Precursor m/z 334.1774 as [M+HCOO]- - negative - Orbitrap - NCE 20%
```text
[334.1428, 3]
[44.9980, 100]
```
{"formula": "C16H23N3O2", "name": "rac-(3aR,6aS)-N-[2-(2-methoxypyridin-4-yl)ethyl]-octahydrocyclopenta[b]pyrrole-3a-carboxamide", "smiles": "COc1cc(CCNC(=O)C23CCCC2NCC3)ccn1"}
